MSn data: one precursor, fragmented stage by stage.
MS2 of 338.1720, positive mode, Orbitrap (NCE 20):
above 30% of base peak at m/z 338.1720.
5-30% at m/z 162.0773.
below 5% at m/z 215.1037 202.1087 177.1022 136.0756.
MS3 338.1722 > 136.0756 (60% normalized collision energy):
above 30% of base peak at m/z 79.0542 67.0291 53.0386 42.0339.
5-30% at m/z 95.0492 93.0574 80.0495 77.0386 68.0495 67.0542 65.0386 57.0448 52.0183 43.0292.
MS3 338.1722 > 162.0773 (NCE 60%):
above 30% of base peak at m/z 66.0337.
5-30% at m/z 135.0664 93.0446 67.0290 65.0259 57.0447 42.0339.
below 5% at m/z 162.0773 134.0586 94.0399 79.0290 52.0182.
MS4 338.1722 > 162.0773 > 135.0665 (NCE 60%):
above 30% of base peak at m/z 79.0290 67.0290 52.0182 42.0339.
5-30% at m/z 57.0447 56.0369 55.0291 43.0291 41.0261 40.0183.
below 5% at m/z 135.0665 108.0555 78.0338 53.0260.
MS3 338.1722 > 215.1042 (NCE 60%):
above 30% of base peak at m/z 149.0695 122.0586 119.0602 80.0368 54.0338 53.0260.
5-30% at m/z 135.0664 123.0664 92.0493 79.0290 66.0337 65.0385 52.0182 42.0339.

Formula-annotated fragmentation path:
C17H20N7O+ -(C10H12N2O)-> C7H8N5+ -(CHN)-> C6H7N4+
What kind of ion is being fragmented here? [M+H]+. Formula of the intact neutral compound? C17H19N7O. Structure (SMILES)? Cc1nnc2ccc(N3CC(Cn4nc5c(cc4=O)CCC5)C3)nn12.
